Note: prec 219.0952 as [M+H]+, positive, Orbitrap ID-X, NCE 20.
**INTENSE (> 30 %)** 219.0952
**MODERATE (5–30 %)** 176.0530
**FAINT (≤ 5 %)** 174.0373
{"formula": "C12H14N2S", "smiles": "c1cc(N2CCNCC2)c2ccsc2c1", "name": "1-(Benzo[b]thiophen-4-yl)piperazine"}
